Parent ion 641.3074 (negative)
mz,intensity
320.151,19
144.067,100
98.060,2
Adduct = [2M-H]-
Formula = C17H23NO5
Precursor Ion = C34H45N2O10-
Fragments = 320.151 C17H22NO5-; 144.067 C6H10NO3-
Smiles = CC(C)Oc1ccccc1CC(=O)N1CCC(O)(C(=O)O)CC1
Name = 4-hydroxy-1-{2-[2-(propan-2-yloxy)phenyl]acetyl}piperidine-4-carboxylic acid
Instrument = Bruker timsTOF Pro 2
Collision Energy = 60 eV
Ccs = 249.5
